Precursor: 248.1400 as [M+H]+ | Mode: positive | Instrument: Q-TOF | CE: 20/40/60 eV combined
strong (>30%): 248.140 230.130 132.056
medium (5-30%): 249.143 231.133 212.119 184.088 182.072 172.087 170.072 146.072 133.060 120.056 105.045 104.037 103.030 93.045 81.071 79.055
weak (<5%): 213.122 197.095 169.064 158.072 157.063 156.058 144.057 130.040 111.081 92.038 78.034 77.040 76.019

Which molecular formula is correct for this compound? C13H17N3O2
Annotated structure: N#Cc1ccc(NCC(CO)C2CCOC2)cn1
